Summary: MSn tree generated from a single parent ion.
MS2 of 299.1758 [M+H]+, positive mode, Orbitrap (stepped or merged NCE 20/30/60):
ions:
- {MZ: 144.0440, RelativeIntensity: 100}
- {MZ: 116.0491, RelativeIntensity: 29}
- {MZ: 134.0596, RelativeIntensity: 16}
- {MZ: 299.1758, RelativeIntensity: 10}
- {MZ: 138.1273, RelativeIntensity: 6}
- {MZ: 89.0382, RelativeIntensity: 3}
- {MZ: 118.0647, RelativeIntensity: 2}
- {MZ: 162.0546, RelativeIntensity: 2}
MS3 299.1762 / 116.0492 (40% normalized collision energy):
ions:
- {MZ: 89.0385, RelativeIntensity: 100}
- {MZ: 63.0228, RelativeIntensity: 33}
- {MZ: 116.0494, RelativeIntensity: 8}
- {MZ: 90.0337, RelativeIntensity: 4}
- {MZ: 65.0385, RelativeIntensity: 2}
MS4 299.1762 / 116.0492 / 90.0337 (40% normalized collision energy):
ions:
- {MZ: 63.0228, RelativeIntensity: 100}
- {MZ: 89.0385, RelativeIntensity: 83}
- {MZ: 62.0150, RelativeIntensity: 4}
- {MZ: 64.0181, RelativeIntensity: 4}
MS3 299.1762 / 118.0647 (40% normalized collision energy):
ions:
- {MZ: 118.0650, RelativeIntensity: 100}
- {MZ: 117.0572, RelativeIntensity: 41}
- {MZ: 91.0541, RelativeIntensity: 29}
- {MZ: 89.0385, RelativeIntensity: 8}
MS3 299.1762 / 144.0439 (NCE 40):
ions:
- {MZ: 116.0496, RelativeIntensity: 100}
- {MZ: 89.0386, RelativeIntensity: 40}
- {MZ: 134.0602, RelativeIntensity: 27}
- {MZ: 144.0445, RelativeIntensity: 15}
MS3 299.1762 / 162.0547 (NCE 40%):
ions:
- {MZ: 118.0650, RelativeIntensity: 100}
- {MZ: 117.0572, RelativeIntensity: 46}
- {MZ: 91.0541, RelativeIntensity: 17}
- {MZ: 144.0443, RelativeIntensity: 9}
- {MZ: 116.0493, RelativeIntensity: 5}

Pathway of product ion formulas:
C18H23N2O2+, minus C10H17NO2 gives C8H6N+, minus C2H2 gives C6H4N+
C18H23N2O2+, minus C10H15NO2 gives C8H8N+
C18H23N2O2+, minus C9H17NO gives C9H6NO+
FORMULA: C18H22N2O2
SMILES: C(NC(=O)c1cc2ccccn2c1)C1CCOC2(CCC2)C1
